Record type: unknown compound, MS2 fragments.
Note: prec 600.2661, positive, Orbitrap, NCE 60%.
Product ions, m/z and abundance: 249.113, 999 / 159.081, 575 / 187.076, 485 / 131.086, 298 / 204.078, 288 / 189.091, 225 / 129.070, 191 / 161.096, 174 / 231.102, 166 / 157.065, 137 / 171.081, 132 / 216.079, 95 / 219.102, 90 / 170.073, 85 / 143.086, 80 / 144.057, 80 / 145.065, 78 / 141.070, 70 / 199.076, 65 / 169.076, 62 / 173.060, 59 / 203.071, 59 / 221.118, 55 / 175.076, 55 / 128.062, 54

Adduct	[M+NH4]+
Formula	C28H38O13
Name	(-)-Lyoniresinol 9'-O-glucoside
Smiles	COc1cc(C2c3c(cc(OC)c(O)c3OC)CC(CO)C2COC2OC(CO)C(O)C(O)C2O)cc(OC)c1O
